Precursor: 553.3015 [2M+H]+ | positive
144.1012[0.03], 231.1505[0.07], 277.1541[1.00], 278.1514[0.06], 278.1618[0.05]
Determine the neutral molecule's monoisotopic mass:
276.1474
Composition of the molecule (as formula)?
C15H20N2O3
Canonical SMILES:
Cc1ccncc1CC(=O)N1CCC(C)(C(=O)O)CC1
Instrument:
Bruker timsTOF Pro 2
Collision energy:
40 eV
CCS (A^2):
219.2
